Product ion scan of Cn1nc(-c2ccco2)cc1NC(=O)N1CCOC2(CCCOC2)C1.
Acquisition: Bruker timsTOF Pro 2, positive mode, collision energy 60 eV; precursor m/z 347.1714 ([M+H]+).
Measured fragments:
+++ over 30% at m/z 92.0505 [C6H6N+],119.0612 [C7H7N2+],121.0405 [C6H5N2O+],135.0563 [C7H7N2O+],162.0671 [C8H8N3O+],190.0623 [C9H8N3O2+].
++ 5 to 30% at m/z 78.0345 [C5H4N+],83.0245 [C3H3N2O+],94.0292 [C5H4NO+],105.0455 [C6H5N2+],117.0456 [C7H5N2+],134.0356 [C6H4N3O+],136.0538 [C8H8O2+],146.0359 [C7H4N3O+],147.0435,160.0516 [C8H6N3O+],161.0590.
+ up to 5% at m/z 95.0246 [C4H3N2O+],134.0724 [C7H8N3+].
